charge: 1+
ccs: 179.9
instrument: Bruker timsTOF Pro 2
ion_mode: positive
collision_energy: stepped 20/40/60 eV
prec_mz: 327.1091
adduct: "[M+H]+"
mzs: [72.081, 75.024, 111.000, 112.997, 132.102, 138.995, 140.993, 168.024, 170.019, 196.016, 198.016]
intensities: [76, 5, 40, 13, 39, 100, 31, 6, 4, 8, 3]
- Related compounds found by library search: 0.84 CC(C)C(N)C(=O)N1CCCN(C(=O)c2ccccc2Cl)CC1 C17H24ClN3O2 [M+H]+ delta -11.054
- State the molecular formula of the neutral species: C15H19ClN2O4
- Fragmentation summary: 196.016 C9H7ClNO2+, 138.995 C7H4ClO+, 132.102 C6H14NO2+, 111.000 C6H4Cl+, 75.024 C6H3+, 72.081 C4H10N+
- Groups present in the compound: ester; amide; methoxy; benzene ring; aryl chloride
- Structure, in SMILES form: CCC(C)(NC(=O)CNC(=O)c1cccc(Cl)c1)C(=O)OC
